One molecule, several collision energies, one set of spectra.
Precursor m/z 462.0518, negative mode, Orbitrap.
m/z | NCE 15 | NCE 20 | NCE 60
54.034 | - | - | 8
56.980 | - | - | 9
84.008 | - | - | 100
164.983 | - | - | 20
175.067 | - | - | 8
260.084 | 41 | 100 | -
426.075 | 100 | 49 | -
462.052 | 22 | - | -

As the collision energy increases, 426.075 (C21H17FN3O2S2-) gives way to 84.008 (C3H2NO2-) as the dominant ion.
adduct: [M+Cl]-
fragments: 426.075 C21H17FN3O2S2-; 260.084 C13H11FN3O2-; 164.983 C8H5S2-; 84.008 C3H2NO2-
formula: C21H18FN3O2S2
smiles: s1c(-c2cccs2)ccc1C(O)CNC(=O)c1cc(-c2ccc(F)cc2)nn1C
name: N-(2-{[2,2'-bithiophene]-5-yl}-2-hydroxyethyl)-3-(4-fluorophenyl)-1-methyl-1H-pyrazole-5-carboxamide
